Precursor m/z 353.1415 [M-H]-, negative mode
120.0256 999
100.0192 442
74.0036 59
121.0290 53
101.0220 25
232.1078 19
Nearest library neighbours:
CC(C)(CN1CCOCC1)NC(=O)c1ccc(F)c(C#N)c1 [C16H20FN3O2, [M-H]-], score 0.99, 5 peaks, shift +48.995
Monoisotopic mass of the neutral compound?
354.1492
Write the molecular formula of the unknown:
C19H19FN4O2
Assigned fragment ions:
120.0256 C7H3FN-; 100.0192 C7H2N-; 74.0036 C5N-
Name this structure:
3-cyano-N-[(2R,3S)-2-[1-(cyclopropylmethyl)-1H-pyrazol-4-yl]oxolan-3-yl]-4-fluorobenzamide
Structure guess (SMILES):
c1(C#N)cc(C(=O)NC2CCOC2c2cnn(CC3CC3)c2)ccc1F
Instrument:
Bruker timsTOF Pro 2
Energy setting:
40 eV
CCS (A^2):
188.7
